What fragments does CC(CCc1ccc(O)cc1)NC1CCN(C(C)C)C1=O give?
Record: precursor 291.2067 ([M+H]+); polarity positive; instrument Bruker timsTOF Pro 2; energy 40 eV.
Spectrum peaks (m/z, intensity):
strong (>30%): 72.0809 [C4H10N+] 107.0495 [C7H7O+]
medium (5-30%): 77.0388 [C6H5+] 143.1184 [C7H15N2O+]
Collision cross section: 167.2
